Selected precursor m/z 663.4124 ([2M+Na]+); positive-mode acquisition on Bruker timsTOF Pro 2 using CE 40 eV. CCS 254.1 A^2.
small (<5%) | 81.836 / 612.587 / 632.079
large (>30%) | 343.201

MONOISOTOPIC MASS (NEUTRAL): 320.2100. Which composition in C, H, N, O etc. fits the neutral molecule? C18H28N2O3.
